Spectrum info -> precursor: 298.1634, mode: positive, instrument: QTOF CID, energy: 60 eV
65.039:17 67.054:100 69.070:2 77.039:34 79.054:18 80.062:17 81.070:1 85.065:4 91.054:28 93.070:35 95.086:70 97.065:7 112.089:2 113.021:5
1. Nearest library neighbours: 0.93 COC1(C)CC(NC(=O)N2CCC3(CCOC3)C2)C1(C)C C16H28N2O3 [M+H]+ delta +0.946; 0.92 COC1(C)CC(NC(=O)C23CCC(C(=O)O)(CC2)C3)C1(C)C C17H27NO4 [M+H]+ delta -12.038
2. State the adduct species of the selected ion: [M+H]+
3. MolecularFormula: C13H22F3NO3
4. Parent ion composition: C13H23F3NO3+
5. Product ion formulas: 95.086 C7H11+; 93.070 C7H9+; 67.054 C5H7+
6. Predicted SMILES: COC1(C)CC(NC(=O)CCOCC(F)(F)F)C1(C)C
7. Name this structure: N-(3-methoxy-2,2,3-trimethylcyclobutyl)-3-(2,2,2-trifluoroethoxy)propanamide
